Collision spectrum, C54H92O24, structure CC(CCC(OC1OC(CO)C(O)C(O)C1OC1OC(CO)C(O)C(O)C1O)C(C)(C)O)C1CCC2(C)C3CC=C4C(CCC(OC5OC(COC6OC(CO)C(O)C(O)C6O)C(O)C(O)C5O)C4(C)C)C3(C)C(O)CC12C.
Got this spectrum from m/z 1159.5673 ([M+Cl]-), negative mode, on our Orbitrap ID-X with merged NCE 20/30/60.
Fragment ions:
71.0134 <100> 101.0241 <85> 85.0290 <63> 73.0292 <47> 113.0244 <47>
